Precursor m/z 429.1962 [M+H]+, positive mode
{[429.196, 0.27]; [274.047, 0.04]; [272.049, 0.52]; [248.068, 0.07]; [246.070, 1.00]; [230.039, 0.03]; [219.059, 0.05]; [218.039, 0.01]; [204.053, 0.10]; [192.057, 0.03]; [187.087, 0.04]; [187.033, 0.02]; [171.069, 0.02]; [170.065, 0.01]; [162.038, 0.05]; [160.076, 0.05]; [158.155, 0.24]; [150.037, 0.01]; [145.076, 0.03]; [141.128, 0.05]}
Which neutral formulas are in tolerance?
C17H31F3N4OS2 (-0.5 ppm), C22H28N4O3S (+1.7 ppm), C12H29N8O7P (-1.8 ppm), C14H24F4N8O3 (-4.3 ppm); 144 CHNOPSFCl formulas within 10 ppm
Molecular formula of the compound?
C22H28N4O3S
Which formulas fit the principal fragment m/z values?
246.070 C12H12N3OS+, 230.039 C11H8N3OS+, 219.059 C11H11N2OS+, 158.155 C9H20NO+, 141.128 C9H17O+
Report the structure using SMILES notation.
CC(C)(CNC(=O)Nc1nc(-c2ccc3c(c2)CCC(=O)N3)cs1)C1CCOCC1
MS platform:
Bruker timsTOF Pro 2
Energy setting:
stepped 20/40/60 eV
Collision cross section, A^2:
218.1
